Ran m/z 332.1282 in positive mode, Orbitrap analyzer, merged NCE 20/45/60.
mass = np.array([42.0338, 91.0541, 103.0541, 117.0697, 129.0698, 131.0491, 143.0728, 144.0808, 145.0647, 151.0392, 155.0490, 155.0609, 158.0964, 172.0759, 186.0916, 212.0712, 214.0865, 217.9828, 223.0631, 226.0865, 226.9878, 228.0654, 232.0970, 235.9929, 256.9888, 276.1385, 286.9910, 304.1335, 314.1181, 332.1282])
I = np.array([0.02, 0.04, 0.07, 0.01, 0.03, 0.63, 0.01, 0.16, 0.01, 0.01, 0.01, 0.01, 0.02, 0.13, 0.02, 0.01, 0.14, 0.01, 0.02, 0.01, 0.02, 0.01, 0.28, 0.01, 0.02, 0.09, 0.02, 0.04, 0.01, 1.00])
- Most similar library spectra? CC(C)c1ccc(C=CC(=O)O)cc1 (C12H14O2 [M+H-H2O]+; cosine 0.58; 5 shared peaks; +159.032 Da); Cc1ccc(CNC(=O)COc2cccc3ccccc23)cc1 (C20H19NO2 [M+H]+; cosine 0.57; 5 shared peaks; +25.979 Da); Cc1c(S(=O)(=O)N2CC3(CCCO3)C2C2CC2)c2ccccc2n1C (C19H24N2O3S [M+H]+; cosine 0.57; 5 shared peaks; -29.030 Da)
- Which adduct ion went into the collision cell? [M+H]+
- Write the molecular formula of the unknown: C21H17NO3
- Molecular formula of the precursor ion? C21H18NO3+
- Major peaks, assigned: 214.0865 C13H12NO2+, 144.0808 C10H10N+, 131.0491 C9H7O+
- Functional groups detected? ketone; benzene ring; pyridine
- What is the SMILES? O=C1CC(c2ccccc2)Cc2[nH]c(=O)c(-c3ccccc3)c(O)c21
